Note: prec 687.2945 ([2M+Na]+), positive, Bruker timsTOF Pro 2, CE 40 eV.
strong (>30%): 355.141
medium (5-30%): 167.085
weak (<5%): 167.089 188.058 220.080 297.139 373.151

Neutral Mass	332.1525
Precursor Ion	C42H40N4NaO4+
Formula	C21H20N2O2
Smiles	Cc1ccnc(NC(=O)COC(c2ccccc2)c2ccccc2)c1
